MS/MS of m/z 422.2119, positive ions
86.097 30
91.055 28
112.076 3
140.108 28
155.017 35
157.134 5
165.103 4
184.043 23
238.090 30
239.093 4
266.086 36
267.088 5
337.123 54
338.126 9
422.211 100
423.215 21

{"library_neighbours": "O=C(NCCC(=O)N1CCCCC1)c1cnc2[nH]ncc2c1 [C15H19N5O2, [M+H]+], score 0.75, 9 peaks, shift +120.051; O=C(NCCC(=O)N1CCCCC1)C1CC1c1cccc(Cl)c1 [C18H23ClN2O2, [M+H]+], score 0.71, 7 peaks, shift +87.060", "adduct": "[M+H]+", "formula": "C21H31N3O4S", "fragments": "337.123 C16H21N2O4S+; 266.086 C13H16NO3S+; 238.090 C12H16NO2S+; 155.017 C7H7O2S+; 86.097 C5H12N+", "groups": "amide; sulfonamide; benzene ring; piperidine", "smiles": "Cc1ccc(S(=O)(=O)N2CCC(C(=O)NCCC(=O)N3CCCCC3)CC2)cc1", "instrument": "Bruker timsTOF Pro 2", "collision_energy": "20/40/60 eV combined", "ccs": "196.0"}
